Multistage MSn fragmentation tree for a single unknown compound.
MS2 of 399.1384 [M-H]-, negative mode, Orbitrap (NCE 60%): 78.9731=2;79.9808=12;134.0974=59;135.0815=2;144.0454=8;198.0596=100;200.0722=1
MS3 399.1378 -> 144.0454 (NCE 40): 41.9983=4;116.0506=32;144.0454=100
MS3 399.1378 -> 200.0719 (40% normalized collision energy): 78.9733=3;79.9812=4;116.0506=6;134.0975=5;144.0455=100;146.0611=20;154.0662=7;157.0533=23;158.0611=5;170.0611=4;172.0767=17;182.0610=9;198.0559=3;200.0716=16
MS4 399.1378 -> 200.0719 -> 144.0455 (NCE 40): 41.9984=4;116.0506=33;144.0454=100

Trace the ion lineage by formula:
C21H23N2O4S- -(C12H17NO3S)-> C9H6NO-
C21H23N2O4S- -(C9H13NO2S)-> C12H10NO2- -(C3H4O)-> C9H6NO-
Which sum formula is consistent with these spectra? C21H24N2O4S
Tentative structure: CC(C)c1cccc(S(=O)(=O)NC(=O)CCC2Cc3ccccc3NC2=O)c1
